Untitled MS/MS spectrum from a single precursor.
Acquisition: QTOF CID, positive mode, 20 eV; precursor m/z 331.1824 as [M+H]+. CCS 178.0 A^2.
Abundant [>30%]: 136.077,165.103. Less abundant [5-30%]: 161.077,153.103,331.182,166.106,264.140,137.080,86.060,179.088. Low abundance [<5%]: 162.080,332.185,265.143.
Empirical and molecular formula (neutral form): C19H23FN2O2. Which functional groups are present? amide; benzene ring; aryl fluoride. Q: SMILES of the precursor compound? O=C(CCCn1cccc1)NCC1CCOC1c1ccc(F)cc1.
